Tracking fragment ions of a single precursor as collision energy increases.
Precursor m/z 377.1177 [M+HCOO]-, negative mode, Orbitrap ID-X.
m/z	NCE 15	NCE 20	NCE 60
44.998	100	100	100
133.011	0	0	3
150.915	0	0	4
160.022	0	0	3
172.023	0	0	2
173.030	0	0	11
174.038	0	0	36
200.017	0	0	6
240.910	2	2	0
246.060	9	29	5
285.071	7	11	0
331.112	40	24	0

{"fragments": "331.112 C17H19N2O3S-; 285.071 C15H13N2O2S-; 246.060 C13H12NO2S-; 174.038 C10H8NS-; 173.030 C10H7NS-; 44.998 CHO2-", "formula": "C17H20N2O3S", "smiles": "CCCNC(=O)Nc1cc(-c2ccccc2)sc1C(=O)OCC"}
